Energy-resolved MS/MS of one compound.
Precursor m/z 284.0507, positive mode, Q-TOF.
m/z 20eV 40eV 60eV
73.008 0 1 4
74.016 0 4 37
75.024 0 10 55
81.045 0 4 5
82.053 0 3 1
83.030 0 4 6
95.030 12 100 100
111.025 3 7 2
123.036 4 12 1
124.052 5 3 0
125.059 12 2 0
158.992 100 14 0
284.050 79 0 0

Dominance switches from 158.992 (C6H4FO2S+) to 95.030 (C6H4F+) across the collision energy range.
Adduct	[M+H]+
Formula	C11H10FN3O3S
Smiles	O=S(=O)(Nc1nnc(C2CC2)o1)c1ccccc1F
